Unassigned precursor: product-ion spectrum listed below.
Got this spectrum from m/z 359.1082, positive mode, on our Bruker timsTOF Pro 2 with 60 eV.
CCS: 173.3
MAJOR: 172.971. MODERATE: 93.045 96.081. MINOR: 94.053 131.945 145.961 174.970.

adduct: [M+H]+
neutral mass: 358.1004
precursor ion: C14H24BrN4O2+
fragments: 172.971 C5H6BrN2+; 96.081 C6H10N+; 94.053 C5H6N2+; 93.045 C5H5N2+
formula: C14H23BrN4O2
rdbe: 5
groups: amide, alcohol, tertiary amine, piperidine, pyrazole, aryl bromide
smiles: CN(C)C(=O)CC1(O)CCCN(Cc2nn(C)cc2Br)C1
